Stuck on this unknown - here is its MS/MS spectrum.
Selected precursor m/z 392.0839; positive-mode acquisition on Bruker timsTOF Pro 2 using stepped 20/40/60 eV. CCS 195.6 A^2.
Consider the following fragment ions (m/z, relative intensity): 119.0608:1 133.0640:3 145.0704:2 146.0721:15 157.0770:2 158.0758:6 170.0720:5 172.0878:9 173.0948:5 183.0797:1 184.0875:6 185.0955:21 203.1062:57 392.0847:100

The [M+H]+ assignment implies a neutral mass of 392.0839 - 1.0073 = 391.0766 Da.
Mass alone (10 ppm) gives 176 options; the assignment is C18H18ClN3O3S, error +2.3 ppm, RDBE 11.
Interpretation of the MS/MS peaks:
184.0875 C11H10N3+, loss of C7H9ClO3S
172.0878 C10H10N3+, loss of C8H9ClO3S
170.0720 C10H8N3+, loss of C8H11ClO3S
146.0721 C8H8N3+, loss of C10H11ClO3S
Solution: 2-chloro-3-methyl-N-[2-(oxolan-2-yl)-1H-1,3-benzodiazol-5-yl]benzene-1-sulfonamide (C18H18ClN3O3S), SMILES Cc1cccc(S(=O)(=O)Nc2ccc3[nH]c(C4CCCO4)nc3c2)c1Cl.
